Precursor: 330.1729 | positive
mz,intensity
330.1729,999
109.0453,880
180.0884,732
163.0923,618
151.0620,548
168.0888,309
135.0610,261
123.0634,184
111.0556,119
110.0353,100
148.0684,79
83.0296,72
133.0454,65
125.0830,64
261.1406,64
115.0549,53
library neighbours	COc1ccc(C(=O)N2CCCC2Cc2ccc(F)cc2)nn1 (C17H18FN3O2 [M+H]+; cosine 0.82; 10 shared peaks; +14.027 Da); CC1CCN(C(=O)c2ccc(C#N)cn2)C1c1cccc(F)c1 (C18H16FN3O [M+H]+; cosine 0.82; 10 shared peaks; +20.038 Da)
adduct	[M+H]+
formula	C17H20FN5O
fragments	180.0884 C7H10N5O+, 168.0888 C6H10N5O+, 163.0923 C11H12F+, 151.0620 C6H7N4O+, 109.0453 C7H6F+
smiles	O=C(NCC1(Cc2ccc(F)cc2)CC1)N1CCn2ncnc2C1
instrument	Bruker timsTOF Pro 2
collision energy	stepped 20/40/60 eV
ccs	171.2
